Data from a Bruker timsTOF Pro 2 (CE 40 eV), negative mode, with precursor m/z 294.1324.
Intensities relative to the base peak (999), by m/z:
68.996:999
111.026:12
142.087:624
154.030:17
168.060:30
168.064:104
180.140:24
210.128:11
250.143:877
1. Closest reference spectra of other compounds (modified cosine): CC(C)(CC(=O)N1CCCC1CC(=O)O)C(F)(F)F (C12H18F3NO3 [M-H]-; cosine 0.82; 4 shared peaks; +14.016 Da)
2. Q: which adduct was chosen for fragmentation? [M-H]-
3. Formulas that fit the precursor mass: C13H20F3NO3 (+0.5 ppm), C19H21NS (+0.7 ppm), C9H19F2N7S (+2.1 ppm), C11H17F4N5 (-7.9 ppm); 21 CHNOPSFCl formulas within 10 ppm
4. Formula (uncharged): C13H20F3NO3
5. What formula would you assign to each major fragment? 250.143 C12H19F3NO-; 168.064 C6H9F3NO-; 142.087 C7H12NO2-; 68.996 CF3-
6. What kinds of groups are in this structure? carboxylic acid, amide, piperidine, trifluoromethyl
7. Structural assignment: CC1C(C(=O)O)CCCN1C(=O)CC(C)(C)C(F)(F)F
